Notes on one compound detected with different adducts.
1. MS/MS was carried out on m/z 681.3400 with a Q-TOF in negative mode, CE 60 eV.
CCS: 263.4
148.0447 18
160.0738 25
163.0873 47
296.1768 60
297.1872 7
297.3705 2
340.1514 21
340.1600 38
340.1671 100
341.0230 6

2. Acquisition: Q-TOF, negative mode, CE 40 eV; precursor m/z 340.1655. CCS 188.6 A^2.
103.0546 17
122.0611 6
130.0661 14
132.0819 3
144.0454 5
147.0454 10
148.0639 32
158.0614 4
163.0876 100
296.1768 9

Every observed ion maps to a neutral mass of 341.1736 from 681.3400 as [2M-H]-; 341.1728 from 340.1655 as [M-H]-.
formula: C19H23N3O3
fragments: from the [M-H]- precursor, 163.0876 C9H11N2O-; 148.0639 C8H8N2O-; 147.0454 C9H7O2-; 130.0661 C9H8N-; 103.0546 C8H7-
smiles: c12cccc(C(=O)O)c1CN(C(=O)C(C)c1c(C)nn(C)c1C)CC2
